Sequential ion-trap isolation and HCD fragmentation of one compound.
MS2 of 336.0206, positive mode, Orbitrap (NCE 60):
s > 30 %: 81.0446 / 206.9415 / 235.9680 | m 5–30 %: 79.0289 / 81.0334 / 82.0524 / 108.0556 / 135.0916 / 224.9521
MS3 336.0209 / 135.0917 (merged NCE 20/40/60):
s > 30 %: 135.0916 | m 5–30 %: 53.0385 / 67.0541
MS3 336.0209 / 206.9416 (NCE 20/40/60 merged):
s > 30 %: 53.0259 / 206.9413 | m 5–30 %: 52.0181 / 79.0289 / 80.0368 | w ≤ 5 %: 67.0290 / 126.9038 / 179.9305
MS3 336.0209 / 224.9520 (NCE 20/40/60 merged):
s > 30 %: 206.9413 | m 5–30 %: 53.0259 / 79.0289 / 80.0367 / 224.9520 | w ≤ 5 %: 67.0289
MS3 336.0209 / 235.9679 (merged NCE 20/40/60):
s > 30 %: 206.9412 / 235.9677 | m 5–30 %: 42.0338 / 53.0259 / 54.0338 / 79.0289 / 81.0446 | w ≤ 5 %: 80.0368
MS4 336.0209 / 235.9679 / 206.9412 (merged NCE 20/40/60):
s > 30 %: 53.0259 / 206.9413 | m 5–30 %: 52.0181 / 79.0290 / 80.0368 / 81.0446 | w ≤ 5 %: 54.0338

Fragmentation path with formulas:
C10H15IN3O2+, minus C6H11NO2 gives C4H4IN2+
C10H15IN3O2+, minus C5H8O2 gives C5H7IN3+, minus CH3N gives C4H4IN2+
ADDUCT: [M+H]+
FORMULA: C10H14IN3O2
SMILES: CC(C)(C)OC(=O)N1Cc2[nH]nc(I)c2C1
